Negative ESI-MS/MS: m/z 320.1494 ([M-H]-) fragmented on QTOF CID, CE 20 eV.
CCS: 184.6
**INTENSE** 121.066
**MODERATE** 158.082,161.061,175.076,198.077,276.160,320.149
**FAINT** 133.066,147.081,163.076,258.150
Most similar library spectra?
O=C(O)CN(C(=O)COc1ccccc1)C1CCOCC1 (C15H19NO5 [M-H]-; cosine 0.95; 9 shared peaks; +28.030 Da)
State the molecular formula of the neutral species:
C17H23NO5
Can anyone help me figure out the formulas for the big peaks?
276.160 C16H22NO3-; 198.077 C9H12NO4-; 175.076 C11H11O2-; 163.076 C10H11O2-; 161.061 C10H9O2-; 158.082 C7H12NO3-; 121.066 C8H9O-
Groups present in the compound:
carboxylic acid, amide, benzene ring
Structure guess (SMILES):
Cc1ccc(OCC(=O)N(CC(=O)O)C2CCOCC2)c(C)c1
